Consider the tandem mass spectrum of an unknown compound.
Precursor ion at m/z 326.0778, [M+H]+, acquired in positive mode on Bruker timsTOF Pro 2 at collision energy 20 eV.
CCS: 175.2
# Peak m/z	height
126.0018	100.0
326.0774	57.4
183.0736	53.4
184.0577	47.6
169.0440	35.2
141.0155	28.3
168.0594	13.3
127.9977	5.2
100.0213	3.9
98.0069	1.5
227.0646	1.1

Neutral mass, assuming [M+H]+: 326.0778 - 1.0073 = 325.0705 Da.
Taking C14H13F2N3O2S from the 75 candidates at 10 ppm (+2.7 ppm error, RDBE 9).
Annotated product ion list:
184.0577 C9H8F2NO+, loss of C5H6N2OS
183.0736 C9H9F2N2+, loss of C5H5NO2S
168.0594 C7H10N3S+, loss of C7H4F2O2
141.0155 C7H3F2O+, loss of C7H11N3OS
100.0213 C4H6NS+, loss of C10H8F2N2O2
Explained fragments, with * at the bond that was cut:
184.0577 *CCNC(=O)c1ccc(F)cc1F
141.0155 *C(=O)c1ccc(F)cc1F
100.0213 *c1scnc1C
All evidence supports C14H13F2N3O2S with the connectivity Cc1ncsc1C(=O)NCCNC(=O)c1ccc(F)cc1F.
